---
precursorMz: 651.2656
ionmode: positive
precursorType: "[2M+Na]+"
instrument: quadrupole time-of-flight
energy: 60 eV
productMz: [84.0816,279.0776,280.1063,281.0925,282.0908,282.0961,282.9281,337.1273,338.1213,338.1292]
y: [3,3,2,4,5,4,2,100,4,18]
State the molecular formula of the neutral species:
C16H18N4O3
Parent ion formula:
C32H36N8NaO6+
Annotated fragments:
337.1273 C16H18N4NaO3+
Write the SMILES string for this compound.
Cc1noc(-c2ccccc2C(=O)NC2CCCCNC2=O)n1
Any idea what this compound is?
2-(3-methyl-1,2,4-oxadiazol-5-yl)-N-(2-oxoazepan-3-yl)benzamide
